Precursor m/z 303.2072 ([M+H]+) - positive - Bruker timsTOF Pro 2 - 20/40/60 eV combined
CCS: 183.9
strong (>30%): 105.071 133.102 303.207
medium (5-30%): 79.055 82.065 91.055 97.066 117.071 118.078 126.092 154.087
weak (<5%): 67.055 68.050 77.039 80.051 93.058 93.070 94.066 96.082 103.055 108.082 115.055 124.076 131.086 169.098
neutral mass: 302.1994
precursor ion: C18H27N2O2+
fragments: 133.102 C10H13+; 126.092 C7H12NO+; 105.071 C8H9+
diagnostic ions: 91.055 = benzyl/tropylium; 77.039 = phenyl
formula: C18H26N2O2
rdbe: 7
groups: amide; secondary amine; benzene ring; pyrrolidine
smiles: CC(C)c1ccc(CNC(=O)C23CCOCC2CNC3)cc1
name: rac-(3aR,7aR)-N-{[4-(propan-2-yl)phenyl]methyl}-octahydropyrano[3,4-c]pyrrole-7a-carboxamide
